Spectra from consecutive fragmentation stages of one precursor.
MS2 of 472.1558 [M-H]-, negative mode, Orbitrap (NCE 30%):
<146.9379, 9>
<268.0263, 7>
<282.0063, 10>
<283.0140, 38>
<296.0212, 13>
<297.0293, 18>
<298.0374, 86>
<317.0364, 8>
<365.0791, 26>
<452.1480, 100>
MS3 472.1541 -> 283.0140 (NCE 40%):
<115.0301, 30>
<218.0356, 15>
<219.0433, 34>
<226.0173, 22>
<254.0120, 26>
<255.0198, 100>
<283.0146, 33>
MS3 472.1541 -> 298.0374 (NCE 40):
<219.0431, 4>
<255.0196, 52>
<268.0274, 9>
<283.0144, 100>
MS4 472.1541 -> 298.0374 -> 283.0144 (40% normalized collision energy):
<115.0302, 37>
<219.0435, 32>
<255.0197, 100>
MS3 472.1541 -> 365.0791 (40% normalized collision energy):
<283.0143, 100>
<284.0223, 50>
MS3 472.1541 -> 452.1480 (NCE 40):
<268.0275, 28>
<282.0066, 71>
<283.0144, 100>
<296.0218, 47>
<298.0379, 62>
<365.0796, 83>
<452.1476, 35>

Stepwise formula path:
C23H24ClFN5O3- -(C4H10FNO)-> C19H14ClN4O2-
C23H24ClFN5O3- -(FH)-> C23H23ClN5O3-
Formula: C23H25ClFN5O3
Smiles: c1(F)c(Cl)cccc1Nc1ncnc2cc(OC)c(OC3CCN(CC(=O)NC)CC3)cc12
Name: Sapitinib
